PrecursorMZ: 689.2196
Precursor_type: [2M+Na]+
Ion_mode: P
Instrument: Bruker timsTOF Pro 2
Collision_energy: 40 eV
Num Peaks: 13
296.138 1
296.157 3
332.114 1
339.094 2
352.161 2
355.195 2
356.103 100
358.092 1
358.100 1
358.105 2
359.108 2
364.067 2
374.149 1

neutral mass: 333.1147
formula: C16H19N3O3S
